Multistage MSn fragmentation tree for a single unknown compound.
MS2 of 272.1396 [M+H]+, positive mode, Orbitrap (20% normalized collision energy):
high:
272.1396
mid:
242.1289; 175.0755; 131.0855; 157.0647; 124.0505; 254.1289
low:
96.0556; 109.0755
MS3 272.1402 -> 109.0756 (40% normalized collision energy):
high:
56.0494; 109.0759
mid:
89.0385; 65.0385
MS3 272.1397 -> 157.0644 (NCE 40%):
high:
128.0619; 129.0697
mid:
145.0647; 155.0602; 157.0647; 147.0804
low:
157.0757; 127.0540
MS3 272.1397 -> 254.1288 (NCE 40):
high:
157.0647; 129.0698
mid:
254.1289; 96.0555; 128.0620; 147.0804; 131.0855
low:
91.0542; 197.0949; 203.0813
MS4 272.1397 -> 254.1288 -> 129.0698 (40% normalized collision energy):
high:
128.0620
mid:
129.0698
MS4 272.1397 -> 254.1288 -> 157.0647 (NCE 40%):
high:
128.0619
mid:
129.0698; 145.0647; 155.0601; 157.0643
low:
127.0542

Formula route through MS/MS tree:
C15H18N3O2+ -(C4H9N3O)-> C11H9O+
C15H18N3O2+ -(H2O)-> C15H16N3O+ -(C5H7N3O)-> C10H9+
C15H18N3O2+ -(H2O)-> C15H16N3O+ -(C4H7N3)-> C11H9O+
{"formula": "C15H17N3O2", "smiles": "Cn1cc(NC(=O)c2cccc(C3CCOC3)c2)cn1"}
